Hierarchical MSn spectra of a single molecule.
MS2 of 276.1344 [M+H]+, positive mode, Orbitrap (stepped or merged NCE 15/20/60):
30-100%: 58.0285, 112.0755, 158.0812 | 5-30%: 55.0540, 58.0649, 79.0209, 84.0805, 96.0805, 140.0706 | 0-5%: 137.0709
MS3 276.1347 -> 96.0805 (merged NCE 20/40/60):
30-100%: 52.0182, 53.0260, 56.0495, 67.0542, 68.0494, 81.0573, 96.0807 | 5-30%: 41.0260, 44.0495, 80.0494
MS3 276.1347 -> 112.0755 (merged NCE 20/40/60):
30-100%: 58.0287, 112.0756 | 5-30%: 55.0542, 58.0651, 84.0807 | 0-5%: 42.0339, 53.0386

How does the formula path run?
C14H18N3O3+ -(C8H8N2O3)-> C6H10N+
C14H18N3O3+ -(C8H8N2O2)-> C6H10NO+
{"formula": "C14H17N3O3", "smiles": "CNC(=O)C1(c2nc(-c3cc(C)oc3C)no2)CCC1"}
